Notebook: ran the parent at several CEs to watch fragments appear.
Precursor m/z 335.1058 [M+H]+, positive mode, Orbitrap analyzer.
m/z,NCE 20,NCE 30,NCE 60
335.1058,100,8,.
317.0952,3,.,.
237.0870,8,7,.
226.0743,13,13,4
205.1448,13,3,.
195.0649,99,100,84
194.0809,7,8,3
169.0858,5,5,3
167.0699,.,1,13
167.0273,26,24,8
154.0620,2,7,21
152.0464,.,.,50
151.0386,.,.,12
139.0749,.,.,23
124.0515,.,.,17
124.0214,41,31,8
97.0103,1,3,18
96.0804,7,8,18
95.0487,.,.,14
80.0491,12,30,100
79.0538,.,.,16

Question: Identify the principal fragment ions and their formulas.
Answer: 195.0649 C10H11O4+, 167.0699 C9H11O3+, 167.0273 C7H7N2OS+, 154.0620 C8H10O3+, 152.0464 C8H8O3+, 151.0386 C8H7O3+, 139.0749 C8H11O2+, 124.0515 C7H8O2+
Question: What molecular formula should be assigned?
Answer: C16H18N2O4S
Question: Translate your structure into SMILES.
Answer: O(C)c1cc(C(=O)NN=Cc2ccsc2C)cc(OC)c1OC
